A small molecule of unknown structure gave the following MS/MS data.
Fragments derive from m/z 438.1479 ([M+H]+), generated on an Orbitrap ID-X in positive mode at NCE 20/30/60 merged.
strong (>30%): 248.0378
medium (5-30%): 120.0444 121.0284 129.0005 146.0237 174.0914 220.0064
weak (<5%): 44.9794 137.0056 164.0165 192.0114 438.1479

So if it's [M+H]+, the molecule itself is 438.1479 - 1.0073 = 437.1406 Da.
Within 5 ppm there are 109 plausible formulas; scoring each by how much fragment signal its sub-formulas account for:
C23H23N3O4S -0.7 ppm, 100%
C18H24ClN7O2S +1.3 ppm, 100%
C17H24N7O3PS +1.7 ppm, 100%
Fragment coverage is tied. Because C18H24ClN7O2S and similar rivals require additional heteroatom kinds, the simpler C23H23N3O4S is chosen (-0.7 ppm; RDBE 14).
What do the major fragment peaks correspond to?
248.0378 C12H10NO3S+, loss of C11H14N2O
220.0064 C10H6NO3S+, loss of C13H18N2O
174.0914 C11H12NO+, loss of C12H12N2O3S
129.0005 C5H5O2S+, loss of C18H19N3O2
120.0444 C7H6NO+, loss of C16H18N2O3S
Structural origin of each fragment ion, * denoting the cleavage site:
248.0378 *C(=O)c1ccc(NC(=O)C2=CSCCO2)cc1
174.0914 *CCc1c[nH]c2ccc(OC)cc12
129.0005 *C(=O)C1=CSCCO1
The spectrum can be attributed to N-(4-{[2-(5-METHOXY-1H-INDOL-3-YL)ETHYL]CARBAMOYL}PHENYL)-5,6-DIHYDRO-1,4-OXATHIINE-2-CARBOXAMIDE, C23H23N3O4S, C(Cc1c[nH]c2ccc(OC)cc12)NC(=O)c1ccc(NC(=O)C2=CSCCO2)cc1.
Q: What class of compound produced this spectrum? Benzene and substituted derivatives
